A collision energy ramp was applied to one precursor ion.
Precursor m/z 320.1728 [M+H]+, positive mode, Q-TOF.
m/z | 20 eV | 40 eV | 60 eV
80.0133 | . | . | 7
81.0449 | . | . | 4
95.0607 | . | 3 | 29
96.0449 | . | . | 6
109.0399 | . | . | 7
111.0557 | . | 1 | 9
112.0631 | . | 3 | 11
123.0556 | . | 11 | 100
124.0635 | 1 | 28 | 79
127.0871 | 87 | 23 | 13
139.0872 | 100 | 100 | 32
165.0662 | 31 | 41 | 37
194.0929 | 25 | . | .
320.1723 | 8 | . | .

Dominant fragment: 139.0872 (C7H11N2O+) at low energy, 123.0556 (C6H7N2O+) at high energy.
{"formula": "C15H21N5O3", "smiles": "COc1c(CNC(=O)c2nn3c(c2C)OCCC3)c(C)nn1C"}
